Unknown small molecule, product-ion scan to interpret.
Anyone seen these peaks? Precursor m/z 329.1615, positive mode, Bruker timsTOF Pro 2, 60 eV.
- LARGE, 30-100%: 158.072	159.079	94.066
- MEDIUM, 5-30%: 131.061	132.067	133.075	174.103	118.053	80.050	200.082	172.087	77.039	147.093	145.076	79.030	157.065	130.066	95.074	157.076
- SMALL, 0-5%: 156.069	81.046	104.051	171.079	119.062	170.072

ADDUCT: [M+H]+
FORMULA: C17H20N4O3
SMILES: COC(=O)C1CC(NC(=O)c2cc(C)n(-c3cnccn3)c2C)C1
NAME: methyl (1r,3r)-3-[2,5-dimethyl-1-(pyrazin-2-yl)-1H-pyrrole-3-amido]cyclobutane-1-carboxylate
